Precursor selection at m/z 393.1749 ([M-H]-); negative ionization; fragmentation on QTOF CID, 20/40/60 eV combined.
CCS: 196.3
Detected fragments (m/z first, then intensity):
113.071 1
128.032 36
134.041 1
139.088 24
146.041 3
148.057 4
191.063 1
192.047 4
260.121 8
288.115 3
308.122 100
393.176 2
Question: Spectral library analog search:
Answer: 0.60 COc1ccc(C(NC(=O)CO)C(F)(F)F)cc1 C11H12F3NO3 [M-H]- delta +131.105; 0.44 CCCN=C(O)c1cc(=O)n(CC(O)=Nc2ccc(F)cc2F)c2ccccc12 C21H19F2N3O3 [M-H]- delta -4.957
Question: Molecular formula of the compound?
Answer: C19H24F2N4O3
Question: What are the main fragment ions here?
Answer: 308.122 C15H16F2N3O2-, 260.121 C14H15FN3O-, 148.057 C9H7FN-, 139.088 C7H11N2O-, 128.032 C6H4F2N-
Question: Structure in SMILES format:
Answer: Fc1cccc(F)c1N1CCC(NC(=O)C2CCCN2C(=O)NC(C)C)C1=O
